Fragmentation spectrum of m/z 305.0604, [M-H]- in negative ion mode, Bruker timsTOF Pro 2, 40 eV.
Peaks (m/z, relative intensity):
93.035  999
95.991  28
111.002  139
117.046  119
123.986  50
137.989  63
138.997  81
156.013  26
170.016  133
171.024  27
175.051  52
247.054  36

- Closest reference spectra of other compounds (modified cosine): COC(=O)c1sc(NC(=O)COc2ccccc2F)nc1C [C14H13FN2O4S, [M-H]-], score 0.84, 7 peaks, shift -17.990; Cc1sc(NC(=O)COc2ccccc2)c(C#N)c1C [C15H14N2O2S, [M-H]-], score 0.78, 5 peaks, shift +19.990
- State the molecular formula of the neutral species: C14H14N2O4S
- Fragmentation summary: 138.997 C5H3N2OS-; 111.002 C4H3N2S-; 93.035 C6H5O-
- Can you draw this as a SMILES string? c1ccccc1OCC(=O)Nc1nc(C)c(C(=O)OC)s1
